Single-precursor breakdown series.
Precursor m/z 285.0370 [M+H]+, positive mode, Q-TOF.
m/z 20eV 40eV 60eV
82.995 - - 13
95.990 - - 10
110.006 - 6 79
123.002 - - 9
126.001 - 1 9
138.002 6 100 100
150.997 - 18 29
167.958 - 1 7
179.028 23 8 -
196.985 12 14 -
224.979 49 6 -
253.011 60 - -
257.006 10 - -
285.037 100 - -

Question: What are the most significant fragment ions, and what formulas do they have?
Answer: 253.011 C10H9N2O2S2+, 224.979 C8H5N2O2S2+, 196.985 C7H5N2OS2+, 179.028 C8H7N2OS+, 150.997 C6H3N2OS+
Question: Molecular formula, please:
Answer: C11H12N2O3S2
Question: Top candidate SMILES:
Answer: CCn1c(SCC(=O)OC)nc2ccsc2c1=O
